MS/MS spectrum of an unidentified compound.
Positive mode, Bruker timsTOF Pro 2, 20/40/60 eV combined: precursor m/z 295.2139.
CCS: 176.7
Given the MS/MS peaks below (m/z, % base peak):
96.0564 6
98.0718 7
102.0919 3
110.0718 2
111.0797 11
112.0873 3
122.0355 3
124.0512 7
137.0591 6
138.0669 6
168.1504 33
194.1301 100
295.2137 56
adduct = [M+H]+
formula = C15H26N4O2
smiles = Cn1nc(CC(C)(C)C)cc1NC(=O)NCC1CCCO1
name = 3-[3-(2,2-dimethylpropyl)-1-methyl-1H-pyrazol-5-yl]-1-[(oxolan-2-yl)methyl]urea
